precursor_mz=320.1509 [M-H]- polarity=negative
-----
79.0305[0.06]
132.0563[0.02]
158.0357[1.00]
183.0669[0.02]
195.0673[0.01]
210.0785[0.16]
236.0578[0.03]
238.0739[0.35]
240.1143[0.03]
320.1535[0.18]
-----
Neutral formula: C18H19N5O. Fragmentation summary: 238.0739 C12H8N5O-, 210.0785 C11H8N5-, 158.0357 C8H4N3O-. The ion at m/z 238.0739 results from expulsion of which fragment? C6H10. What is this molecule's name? N-(1-cyclohexyl-1H-1,3-benzodiazol-2-yl)pyrimidine-4-carboxamide. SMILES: O=C(Nc1nc2ccccc2n1C1CCCCC1)c1ccncn1. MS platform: Bruker timsTOF Pro 2. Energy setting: 40 eV. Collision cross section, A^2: 180.5.
